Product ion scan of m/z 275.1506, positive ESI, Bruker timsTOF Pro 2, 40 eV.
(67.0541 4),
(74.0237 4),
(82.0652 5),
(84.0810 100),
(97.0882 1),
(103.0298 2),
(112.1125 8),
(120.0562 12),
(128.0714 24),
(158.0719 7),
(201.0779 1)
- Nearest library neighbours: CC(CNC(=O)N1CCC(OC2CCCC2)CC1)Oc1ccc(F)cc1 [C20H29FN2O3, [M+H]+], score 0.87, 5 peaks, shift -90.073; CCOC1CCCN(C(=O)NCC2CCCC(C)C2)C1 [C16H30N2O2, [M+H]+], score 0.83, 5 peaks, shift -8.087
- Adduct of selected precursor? [M+H]+
- Which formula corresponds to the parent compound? C14H18N4O2
- What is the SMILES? CCOC(=O)N1CCC(Nc2ncccc2C#N)CC1
- Give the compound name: ethyl 4-[(3-cyanopyridin-2-yl)amino]piperidine-1-carboxylate
